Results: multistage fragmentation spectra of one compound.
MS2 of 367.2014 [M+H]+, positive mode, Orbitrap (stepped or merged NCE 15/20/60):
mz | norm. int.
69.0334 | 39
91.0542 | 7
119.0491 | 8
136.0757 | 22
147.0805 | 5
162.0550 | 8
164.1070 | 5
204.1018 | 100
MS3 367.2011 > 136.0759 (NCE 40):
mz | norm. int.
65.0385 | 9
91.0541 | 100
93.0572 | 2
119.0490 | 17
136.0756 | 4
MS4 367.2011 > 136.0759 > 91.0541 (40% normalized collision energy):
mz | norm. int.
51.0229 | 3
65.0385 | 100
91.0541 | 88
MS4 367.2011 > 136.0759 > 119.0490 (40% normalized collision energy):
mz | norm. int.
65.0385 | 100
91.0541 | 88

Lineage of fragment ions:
C22H27N2O3+ -(C14H17NO2)-> C8H10NO+ -(CH3NO)-> C7H7+
C22H27N2O3+ -(C14H17NO2)-> C8H10NO+ -(H3N)-> C8H7O+
Which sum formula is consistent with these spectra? C22H26N2O3. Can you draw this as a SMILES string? C(C)(NCCc1ccc2c(c1)CCO2)c1ccc2c(c1)OC(CC)C(=O)N2.
